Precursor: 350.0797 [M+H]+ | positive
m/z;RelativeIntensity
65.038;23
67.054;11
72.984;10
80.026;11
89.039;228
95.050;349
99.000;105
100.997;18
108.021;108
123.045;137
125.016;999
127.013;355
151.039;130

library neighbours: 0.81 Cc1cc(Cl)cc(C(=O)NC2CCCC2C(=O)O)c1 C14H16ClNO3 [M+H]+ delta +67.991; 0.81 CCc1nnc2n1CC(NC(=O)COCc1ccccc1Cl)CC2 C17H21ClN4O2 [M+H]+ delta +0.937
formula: C17H16ClNO5
smiles: COc1ccc(O)c(C(=O)N(CC(=O)O)Cc2ccc(Cl)cc2)c1
instrument: Bruker timsTOF Pro 2
collision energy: 60 eV
ccs: 180.1
